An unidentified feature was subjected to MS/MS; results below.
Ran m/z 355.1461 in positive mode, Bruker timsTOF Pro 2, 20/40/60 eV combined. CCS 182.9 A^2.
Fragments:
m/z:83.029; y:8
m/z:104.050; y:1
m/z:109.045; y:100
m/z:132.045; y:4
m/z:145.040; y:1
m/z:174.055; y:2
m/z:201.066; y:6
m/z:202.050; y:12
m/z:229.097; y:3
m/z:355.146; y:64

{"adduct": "[M+H]+", "formula": "C20H19FN2O3", "smiles": "C1(=O)CCC(=O)N1c1cccc(C(=O)N(CC)Cc2ccccc2F)c1"}
